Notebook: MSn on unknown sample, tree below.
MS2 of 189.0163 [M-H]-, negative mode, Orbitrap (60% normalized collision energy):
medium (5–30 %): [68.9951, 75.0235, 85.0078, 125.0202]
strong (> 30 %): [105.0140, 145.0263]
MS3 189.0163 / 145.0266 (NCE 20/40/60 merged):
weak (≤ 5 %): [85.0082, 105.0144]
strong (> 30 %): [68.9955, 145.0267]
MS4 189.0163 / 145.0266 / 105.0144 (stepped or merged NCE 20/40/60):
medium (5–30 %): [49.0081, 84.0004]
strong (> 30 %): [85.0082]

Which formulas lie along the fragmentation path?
C8H4F3O2-, minus CO2 gives C7H4F3-, minus F2H2 gives C7H2F-
Question: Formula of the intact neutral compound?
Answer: C8H5F3O2
Question: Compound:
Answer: 3-(Trifluoromethyl)benzoic acid
Question: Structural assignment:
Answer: O=C(O)c1cccc(C(F)(F)F)c1
